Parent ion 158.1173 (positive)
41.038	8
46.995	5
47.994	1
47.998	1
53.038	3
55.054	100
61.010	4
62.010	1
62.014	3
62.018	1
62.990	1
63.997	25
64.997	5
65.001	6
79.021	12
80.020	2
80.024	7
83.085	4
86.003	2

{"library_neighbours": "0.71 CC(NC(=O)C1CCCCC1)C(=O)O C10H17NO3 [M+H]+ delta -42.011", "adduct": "[M+H]+", "candidate_formulas": "C8H15NO2 (-1.6 ppm)", "formula": "C8H15NO2", "fragments": "83.085 C6H11+, 55.054 C4H7+, 41.038 C3H5+", "name": "N-cyclohexylglycine", "smiles": "O=C(O)CNC1CCCCC1", "instrument": "Orbitrap ID-X", "collision_energy": "NCE 60"}
